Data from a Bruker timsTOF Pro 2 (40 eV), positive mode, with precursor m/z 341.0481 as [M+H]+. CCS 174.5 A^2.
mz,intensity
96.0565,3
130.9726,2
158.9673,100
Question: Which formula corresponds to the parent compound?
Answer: C13H13ClN4O3S
Question: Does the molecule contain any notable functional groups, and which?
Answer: carboxylic acid, amide, thiophene, aryl chloride
Question: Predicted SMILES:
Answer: C1(C(=O)O)Cn2c(C)nnc2CN1C(=O)c1scc(C)c1Cl
